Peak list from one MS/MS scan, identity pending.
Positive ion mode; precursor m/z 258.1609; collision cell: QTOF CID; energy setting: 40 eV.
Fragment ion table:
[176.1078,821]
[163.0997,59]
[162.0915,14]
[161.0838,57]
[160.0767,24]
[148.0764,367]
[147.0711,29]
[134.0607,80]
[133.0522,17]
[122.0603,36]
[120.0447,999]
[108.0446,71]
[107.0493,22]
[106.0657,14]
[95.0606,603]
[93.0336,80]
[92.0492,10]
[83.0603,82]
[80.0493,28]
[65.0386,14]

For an [M+H]+ ion, the uncharged species has mass 258.1609 - 1.0073 = 257.1536 Da.
Tolerance 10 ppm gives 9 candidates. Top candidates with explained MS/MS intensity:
C7H21ClFN7 +2.0 ppm, 50%
C15H19N3O +3.2 ppm, 99%
C12H23N3OS -10.0 ppm, 31%
The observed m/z 176.1078 matches C11H14NO+, which is contained in C15H19N3O and absent from C7H21ClFN7.
Given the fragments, C15H19N3O is the most plausible formula (+3.2 ppm; RDBE 8).
Product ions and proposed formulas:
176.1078 C11H14NO+, loss of C4H6N2
163.0997 C10H13NO+, loss of C5H7N2
148.0764 C9H10NO+, loss of C6H10N2
134.0607 C8H8NO+, loss of C7H12N2
120.0447 C7H6NO+, loss of C8H14N2
108.0446 C6H6NO+, loss of C9H14N2
95.0606 C5H7N2+, loss of C10H13NO
93.0336 C6H5O+, loss of C9H15N3
83.0603 C4H7N2+, loss of C11H13NO
These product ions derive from n1(C)nccc1CN1CC(C)(C)Oc2ccccc21, molecular formula C15H19N3O.
